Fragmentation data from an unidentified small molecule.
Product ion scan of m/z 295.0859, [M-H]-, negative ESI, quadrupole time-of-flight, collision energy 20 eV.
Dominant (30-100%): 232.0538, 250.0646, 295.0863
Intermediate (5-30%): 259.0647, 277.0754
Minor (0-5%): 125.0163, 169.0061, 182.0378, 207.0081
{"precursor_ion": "C14H16ClN2O3-", "fragments": "259.0647 C14H12ClN2O-; 250.0646 C13H13ClNO2-; 232.0538 C13H11ClNO-", "neutral_losses": "H4O2 (two waters) to 259.0647; CH3NO (formamide (or NH3 + CO)) to 250.0646", "formula": "C14H17ClN2O3", "rdbe": "7", "smiles": "Cc1cc(C(=O)N2CCCC(O)(C(N)=O)C2)ccc1Cl"}
